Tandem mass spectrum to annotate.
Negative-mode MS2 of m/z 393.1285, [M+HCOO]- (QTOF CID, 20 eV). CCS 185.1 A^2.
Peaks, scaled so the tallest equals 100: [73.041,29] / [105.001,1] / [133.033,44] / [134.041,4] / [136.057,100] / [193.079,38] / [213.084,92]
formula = C15H22F2N2O3S
smiles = CCS(=O)(=O)CC(C)N(C)C(=O)NCCc1ccc(F)cc1F
